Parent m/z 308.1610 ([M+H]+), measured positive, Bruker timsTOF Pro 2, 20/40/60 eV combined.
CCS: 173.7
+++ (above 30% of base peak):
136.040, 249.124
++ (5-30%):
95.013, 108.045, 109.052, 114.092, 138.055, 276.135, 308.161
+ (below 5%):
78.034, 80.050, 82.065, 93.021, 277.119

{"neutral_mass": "307.1532", "precursor_ion": "C15H22N3O4+", "fragments": "249.124 C13H17N2O3+; 136.040 C7H6NO2+; 108.045 C6H6NO+", "formula": "C15H21N3O4", "rdbe": "7", "groups": "amide; methoxy; pyridine; pyrrolidine", "smiles": "CNC(=O)C1(COC)CCCN1C(=O)c1ccc(OC)nc1"}
